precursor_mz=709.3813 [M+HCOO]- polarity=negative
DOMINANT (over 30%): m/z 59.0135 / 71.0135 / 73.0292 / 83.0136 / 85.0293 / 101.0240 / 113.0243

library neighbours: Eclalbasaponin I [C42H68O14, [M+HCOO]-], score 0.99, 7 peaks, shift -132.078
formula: C36H56O11
rdbe: 9
smiles: C=C(C)CCC(=O)C(C)(O)C1C(O)CC2(C)C3CC=C4C(CC(O)C(OC5OC(CO)C(O)C(O)C5O)C4(C)C)C3(C)C(=O)CC12C
instrument: Orbitrap ID-X
collision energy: NCE 60%
